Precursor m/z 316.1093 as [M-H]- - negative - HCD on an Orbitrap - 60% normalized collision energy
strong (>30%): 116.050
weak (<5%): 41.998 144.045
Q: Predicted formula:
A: C19H15N3O2
Q: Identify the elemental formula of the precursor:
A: C19H14N3O2-
Q: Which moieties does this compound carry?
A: amide, benzene ring, pyridine, indole, furan
Q: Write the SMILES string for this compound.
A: O=C(NCc1ccc(-c2ccoc2)nc1)c1c[nH]c2ccccc12
